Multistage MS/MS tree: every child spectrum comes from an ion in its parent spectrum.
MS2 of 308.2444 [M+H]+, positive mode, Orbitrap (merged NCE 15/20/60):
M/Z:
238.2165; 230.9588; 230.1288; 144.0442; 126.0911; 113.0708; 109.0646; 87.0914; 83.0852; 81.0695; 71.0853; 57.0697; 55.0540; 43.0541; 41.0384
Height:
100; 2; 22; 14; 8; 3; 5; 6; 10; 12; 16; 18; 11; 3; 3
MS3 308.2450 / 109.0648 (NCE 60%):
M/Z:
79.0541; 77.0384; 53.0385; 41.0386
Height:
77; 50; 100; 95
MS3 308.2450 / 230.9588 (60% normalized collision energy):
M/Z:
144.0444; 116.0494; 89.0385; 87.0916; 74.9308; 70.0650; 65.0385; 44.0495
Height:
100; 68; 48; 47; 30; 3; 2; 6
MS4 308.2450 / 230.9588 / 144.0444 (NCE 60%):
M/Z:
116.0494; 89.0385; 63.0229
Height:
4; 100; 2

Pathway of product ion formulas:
C16H30N5O+, minus C9H21N5 gives C7H9O+
FORMULA	C16H29N5O
SMILES	CC(C)CCCC(C)NC(=O)C1(n2cnnn2)CCCCC1
